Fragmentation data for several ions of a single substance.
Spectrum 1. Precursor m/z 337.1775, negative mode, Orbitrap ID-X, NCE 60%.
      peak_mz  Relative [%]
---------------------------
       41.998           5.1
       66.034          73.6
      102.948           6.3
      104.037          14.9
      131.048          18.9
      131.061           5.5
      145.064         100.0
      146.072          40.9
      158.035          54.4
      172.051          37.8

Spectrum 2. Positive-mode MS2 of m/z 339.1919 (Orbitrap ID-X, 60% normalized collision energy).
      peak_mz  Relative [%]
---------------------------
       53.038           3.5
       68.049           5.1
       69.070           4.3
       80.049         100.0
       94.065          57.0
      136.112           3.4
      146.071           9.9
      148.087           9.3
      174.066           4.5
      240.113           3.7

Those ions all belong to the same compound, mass 338.1848 from 337.1775 as [M-H]-; 338.1846 from 339.1919 as [M+H]+.
Q: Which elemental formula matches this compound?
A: C18H22N6O
Q: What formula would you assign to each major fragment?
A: from the [M-H]- precursor, 104.037 C6H4N2-, 66.034 C4H4N-, 41.998 CNO-
Q: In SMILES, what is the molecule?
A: Cc1nnnn1-c1cccc(NC(=O)C(CC(C)C)n2cccc2)c1
